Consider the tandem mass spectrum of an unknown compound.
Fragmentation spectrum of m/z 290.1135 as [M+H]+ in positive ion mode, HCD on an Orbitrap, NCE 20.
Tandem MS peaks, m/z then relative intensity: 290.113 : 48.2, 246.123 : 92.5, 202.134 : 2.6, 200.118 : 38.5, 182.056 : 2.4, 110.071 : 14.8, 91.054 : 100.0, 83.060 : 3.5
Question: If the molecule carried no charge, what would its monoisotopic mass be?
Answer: 289.1063
Question: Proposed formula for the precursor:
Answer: C14H16N3O4+
Question: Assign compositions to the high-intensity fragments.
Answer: 246.123 C13H16N3O2+, 200.118 C12H14N3+, 110.071 C5H8N3+, 91.054 C7H7+, 83.060 C4H7N2+
Question: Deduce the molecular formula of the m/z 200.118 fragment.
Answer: C12H14N3+
Question: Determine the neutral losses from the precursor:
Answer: CO2 (carbon dioxide) to 246.123
Question: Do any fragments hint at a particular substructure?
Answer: 110.071 = histidine immonium, 91.054 = benzyl/tropylium
Question: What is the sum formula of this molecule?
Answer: C14H15N3O4
Question: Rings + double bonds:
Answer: 9
Question: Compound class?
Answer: Organic acids and derivatives > Carboxylic acids and derivatives > Amino acids, peptides, and analogues
Question: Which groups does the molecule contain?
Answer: carboxylic acid, carbamate, benzene ring, imidazole
Question: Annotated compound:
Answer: Z-His-OH
Question: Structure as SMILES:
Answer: O=C(NC(Cc1cnc[nH]1)C(=O)O)OCc1ccccc1
